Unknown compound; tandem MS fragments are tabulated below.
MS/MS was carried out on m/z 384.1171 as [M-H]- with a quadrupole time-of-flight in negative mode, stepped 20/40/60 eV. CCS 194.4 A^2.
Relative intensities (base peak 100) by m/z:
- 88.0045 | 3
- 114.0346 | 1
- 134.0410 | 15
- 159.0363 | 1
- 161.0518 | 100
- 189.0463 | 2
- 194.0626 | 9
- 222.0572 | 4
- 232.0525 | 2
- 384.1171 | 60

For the [M-H]- case the neutral comes to 384.1171 + 1.0073 = 385.1244 Da.
The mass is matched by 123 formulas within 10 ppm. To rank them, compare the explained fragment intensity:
C21H21FNO3P +0.2 ppm, 100%
C20H17F2N3O3 +1.5 ppm, 100%
C18H22F2NO4P -2.8 ppm, 100%
C17H18F3N3O4 -1.5 ppm, 99%
C18H19F4N3S +2.1 ppm, 99%
Candidate C20H17F2N3O3 preferred (+1.5 ppm, RDBE 13); candidates such as C21H21FNO3P achieve the same coverage only with more heteroatom kinds.
Peak-by-peak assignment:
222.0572 C11H9FNO3-, loss of C9H7FN2
194.0626 C10H9FNO2-, loss of C10H7FN2O
161.0518 C9H6FN2-, loss of C11H10FNO3
134.0410 C8H5FN-, loss of C12H11FN2O3
This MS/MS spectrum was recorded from O=C(Nc1cnc2c(F)cccc2c1)C(=O)NC(CO)Cc1ccc(F)cc1, which has the formula C20H17F2N3O3.
